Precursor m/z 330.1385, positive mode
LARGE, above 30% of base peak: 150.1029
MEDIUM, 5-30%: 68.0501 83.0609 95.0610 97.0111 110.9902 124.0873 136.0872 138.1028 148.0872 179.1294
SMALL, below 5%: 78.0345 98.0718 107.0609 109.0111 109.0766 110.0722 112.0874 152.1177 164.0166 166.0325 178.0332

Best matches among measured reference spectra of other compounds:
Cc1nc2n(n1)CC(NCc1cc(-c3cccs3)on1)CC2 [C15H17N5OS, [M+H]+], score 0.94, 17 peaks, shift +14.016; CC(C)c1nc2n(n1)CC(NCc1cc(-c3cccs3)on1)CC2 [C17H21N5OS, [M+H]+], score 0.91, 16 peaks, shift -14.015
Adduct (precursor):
[M+H]+
Formulas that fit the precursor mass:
C16H25ClNO2P (+0.2 ppm), C16H19N5OS (+0.6 ppm), C12H19N5O6 (-7.0 ppm), C16H24FNOS2 (+8.8 ppm), C10H19ClF3N7 (-9.2 ppm); 44 CHNOPSFCl formulas within 10 ppm
Molecular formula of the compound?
C16H19N5OS
MS2 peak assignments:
179.1294 C9H15N4+; 150.1029 C8H12N3+; 124.0873 C6H10N3+
Give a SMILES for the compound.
CCc1nc2n(n1)CC(NCc1cc(-c3cccs3)on1)CC2
Compound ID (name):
2-ethyl-N-{[5-(thiophen-2-yl)-1,2-oxazol-3-yl]methyl}-5H,6H,7H,8H-[1,2,4]triazolo[1,5-a]pyridin-6-amine
Instrument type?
Bruker timsTOF Pro 2
Energy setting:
40 eV
Collision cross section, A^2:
176.8
